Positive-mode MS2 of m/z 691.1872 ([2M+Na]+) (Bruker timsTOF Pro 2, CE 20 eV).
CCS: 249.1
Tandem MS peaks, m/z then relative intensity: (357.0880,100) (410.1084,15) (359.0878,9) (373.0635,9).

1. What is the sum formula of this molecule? C16H18N2O4S
2. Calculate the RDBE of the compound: 9
